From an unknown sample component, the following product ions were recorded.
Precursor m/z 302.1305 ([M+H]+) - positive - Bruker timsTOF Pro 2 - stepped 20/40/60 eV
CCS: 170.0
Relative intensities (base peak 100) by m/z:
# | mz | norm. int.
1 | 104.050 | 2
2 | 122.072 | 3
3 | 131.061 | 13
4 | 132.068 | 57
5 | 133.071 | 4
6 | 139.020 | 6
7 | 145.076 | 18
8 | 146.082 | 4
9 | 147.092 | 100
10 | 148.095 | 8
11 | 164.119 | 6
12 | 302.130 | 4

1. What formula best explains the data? C16H16FN3O2
2. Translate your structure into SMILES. Cc1ccnc(C(NC(=O)c2c(O)cccc2F)C2CC2)n1
